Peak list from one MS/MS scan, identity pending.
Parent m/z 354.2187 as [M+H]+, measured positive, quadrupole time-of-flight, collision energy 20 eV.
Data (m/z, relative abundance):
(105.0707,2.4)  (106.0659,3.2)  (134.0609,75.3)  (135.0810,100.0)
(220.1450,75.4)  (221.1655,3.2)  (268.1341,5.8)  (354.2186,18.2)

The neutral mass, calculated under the [M+H]+ assumption, is 354.2187 - 1.0073 = 353.2114 Da.
Taking C21H27N3O2 from the 30 candidates at 10 ppm (+3.1 ppm error, RDBE 10).
Taking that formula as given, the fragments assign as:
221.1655 C13H21N2O+, loss of C8H7NO
220.1450 C12H18N3O+, loss of C9H10O
135.0810 C9H11O+, loss of C12H17N3O
134.0609 C8H8NO+, loss of C13H20N2O
106.0659 C7H8N+, loss of C14H20N2O2
Portions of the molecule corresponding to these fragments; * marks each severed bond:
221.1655 *N1CCN(C(C)c2ccccc2OC)CC1
220.1450 *N1CCN(C(=O)c2cc[nH]c2C2CC2)CC1
135.0810 *C(C)c1ccccc1OC
134.0609 *C(=O)c1cc[nH]c1C1CC1
The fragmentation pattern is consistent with COc1ccccc1C(C)N1CCN(C(=O)c2cc[nH]c2C2CC2)CC1, formula C21H27N3O2.
